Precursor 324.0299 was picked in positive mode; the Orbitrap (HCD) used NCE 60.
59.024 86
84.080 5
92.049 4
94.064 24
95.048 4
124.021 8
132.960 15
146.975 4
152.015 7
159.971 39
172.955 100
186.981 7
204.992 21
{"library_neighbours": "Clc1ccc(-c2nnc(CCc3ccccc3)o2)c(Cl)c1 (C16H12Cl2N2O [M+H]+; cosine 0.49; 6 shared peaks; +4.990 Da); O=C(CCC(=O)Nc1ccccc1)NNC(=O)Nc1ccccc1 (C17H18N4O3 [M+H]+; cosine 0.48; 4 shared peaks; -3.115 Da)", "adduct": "[M+H]+", "formula": "C14H11Cl2N3O2", "fragments": "204.992 C7H7Cl2N2O+; 172.955 C7H3Cl2O+; 59.024 CH3N2O+", "name": "2-(2,4-dichlorobenzoyl)-N-phenylhydrazinecarboxamide", "smiles": "O=C(NNC(=O)c1ccc(Cl)cc1Cl)Nc1ccccc1"}
